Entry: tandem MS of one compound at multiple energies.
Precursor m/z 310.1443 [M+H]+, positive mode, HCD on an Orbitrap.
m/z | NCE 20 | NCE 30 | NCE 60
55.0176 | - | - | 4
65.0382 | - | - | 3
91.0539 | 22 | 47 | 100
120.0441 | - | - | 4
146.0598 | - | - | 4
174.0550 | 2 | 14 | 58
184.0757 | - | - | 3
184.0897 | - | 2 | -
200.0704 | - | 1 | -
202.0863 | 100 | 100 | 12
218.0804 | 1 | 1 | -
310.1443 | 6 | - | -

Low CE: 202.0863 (C12H12NO2+) most intense. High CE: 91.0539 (C7H7+) most intense.
Give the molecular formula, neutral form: C19H19NO3. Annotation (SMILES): O=c1c(CCCOCc2ccccc2)c(O)[nH]c2ccccc12.
